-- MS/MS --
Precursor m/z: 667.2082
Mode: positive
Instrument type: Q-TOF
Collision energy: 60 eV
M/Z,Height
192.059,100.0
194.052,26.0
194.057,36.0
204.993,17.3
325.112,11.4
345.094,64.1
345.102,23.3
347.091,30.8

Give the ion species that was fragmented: [2M+Na]+
State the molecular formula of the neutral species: C16H19ClN2O3
